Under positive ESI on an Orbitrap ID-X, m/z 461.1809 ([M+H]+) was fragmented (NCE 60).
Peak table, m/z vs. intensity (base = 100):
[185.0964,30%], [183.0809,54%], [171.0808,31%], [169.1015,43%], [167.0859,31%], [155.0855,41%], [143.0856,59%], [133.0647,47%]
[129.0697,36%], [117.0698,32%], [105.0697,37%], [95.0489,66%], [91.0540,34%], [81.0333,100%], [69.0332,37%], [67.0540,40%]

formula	C24H28O9
class	Prenol lipids / Terpene lactones
np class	Terpenoids > Diterpenoids
smiles	CC(=O)OCC12C(=O)CC(C)C3(CC(c4ccoc4)OC3=O)C1CCC(OC(C)=O)C21CO1
name	Teucryeminone
main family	Lamiaceae
